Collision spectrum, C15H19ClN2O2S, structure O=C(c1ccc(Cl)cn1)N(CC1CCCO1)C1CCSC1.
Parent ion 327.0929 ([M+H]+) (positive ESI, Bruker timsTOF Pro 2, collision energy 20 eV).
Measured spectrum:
85.011;2 85.065;5 87.026;100 139.990;2 157.016;5 170.100;2 223.064;3 241.075;31 243.036;3 327.093;39
CCS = 173.6
